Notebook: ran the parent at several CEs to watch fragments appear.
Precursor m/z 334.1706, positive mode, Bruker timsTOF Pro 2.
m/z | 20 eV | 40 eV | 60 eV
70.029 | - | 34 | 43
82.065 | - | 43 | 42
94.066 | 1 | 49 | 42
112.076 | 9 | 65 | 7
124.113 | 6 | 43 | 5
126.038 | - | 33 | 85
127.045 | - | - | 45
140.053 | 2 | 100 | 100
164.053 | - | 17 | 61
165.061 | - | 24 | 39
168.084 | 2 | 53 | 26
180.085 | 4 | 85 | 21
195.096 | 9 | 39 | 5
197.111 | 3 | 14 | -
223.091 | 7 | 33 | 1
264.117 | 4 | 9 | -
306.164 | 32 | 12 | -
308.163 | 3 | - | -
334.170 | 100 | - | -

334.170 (C16H24N5OS+) dominates at low energy and 140.053 (C7H10NS+) at high energy.
1. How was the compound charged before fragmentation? [M+H]+
2. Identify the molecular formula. C16H23N5OS
3. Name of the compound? 3-(4,5-dimethyl-1,3-thiazol-2-yl)-1-[1-(propan-2-yl)-1H-1,2,3-triazole-4-carbonyl]piperidine
4. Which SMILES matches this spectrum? Cc1nc(C2CCCN(C(=O)c3cn(C(C)C)nn3)C2)sc1C
